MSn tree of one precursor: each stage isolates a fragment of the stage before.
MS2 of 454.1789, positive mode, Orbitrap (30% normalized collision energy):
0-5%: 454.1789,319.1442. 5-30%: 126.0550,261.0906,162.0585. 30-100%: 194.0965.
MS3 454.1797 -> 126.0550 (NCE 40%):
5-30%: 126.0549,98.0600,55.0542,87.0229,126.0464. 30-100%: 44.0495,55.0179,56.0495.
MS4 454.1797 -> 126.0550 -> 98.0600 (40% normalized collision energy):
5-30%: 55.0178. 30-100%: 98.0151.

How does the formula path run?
C24H28N3O4S+ -(C18H20N2O2S)-> C6H8NO2+ -(CO)-> C5H8NO+
adduct	[M+H]+
formula	C24H27N3O4S
smiles	O=C(NCCN1CCS(=O)(=O)CC1)C1CC(=O)N(c2ccc3c(c2)Cc2ccccc2-3)C1
